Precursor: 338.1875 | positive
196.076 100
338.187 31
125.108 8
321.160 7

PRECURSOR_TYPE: [M+H]+
Possible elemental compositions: C10H24FN9OS (-1.9 ppm), C20H23N3O2 (+3.5 ppm), C12H28ClN7S (-3.9 ppm), C10H21F2N9O2 (+4.7 ppm), C15H29FNO4P (-4.7 ppm); 28 CHNOPSFCl formulas within 10 ppm
Which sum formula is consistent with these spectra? C20H23N3O2
Give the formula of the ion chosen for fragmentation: C20H24N3O2+
What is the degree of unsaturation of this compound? 11
Name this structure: N-(3-carbamoylcyclohexyl)-2-methyl-3-(pyridin-2-yl)benzamide
SMILES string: c1(-c2ccccn2)cccc(C(=O)NC2CCCC(C(N)=O)C2)c1C
Instrument: Bruker timsTOF Pro 2
Energy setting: 20 eV
Collision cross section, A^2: 176.2
